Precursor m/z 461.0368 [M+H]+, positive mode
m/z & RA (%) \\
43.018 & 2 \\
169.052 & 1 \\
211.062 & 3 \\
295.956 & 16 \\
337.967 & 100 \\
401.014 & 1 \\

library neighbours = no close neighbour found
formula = C20H17IN2O3
groups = lactam, methoxy, aniline nitrogen, benzene ring, furan
smiles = COc1ccc(N2C(=O)c3cc(I)ccc3NC2c2ccc(C)o2)cc1
instrument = Orbitrap ID-X
collision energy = NCE 30
